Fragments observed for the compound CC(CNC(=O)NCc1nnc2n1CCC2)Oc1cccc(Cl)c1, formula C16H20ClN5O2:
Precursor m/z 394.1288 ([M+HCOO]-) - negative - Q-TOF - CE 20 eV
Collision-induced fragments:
126.996	100	C6H4ClO-
184.054	29	C9H11ClNO-
348.122	10	C16H19ClN5O2-
394.125	3
Ion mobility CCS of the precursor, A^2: 197.4
